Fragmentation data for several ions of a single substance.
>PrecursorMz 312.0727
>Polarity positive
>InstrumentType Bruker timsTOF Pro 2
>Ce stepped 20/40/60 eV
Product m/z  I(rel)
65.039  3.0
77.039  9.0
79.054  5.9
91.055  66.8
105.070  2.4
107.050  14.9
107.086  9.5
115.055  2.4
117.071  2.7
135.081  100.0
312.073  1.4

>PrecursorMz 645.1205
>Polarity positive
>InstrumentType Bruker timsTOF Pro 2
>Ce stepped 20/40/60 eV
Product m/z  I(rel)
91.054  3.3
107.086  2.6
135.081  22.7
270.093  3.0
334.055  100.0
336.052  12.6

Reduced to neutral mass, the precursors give 311.0654 from 312.0727 as [M+H]+; 311.0656 from 645.1205 as [2M+Na]+.
What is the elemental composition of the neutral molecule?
C14H17NO3S2
Main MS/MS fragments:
from the [M+H]+ precursor, 135.081 C9H11O+, 107.086 C8H11+, 107.050 C7H7O+, 91.055 C7H7+, 77.039 C6H5+
Inferred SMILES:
CCOc1ccccc1CS(=O)(=O)Cc1csc(C)n1
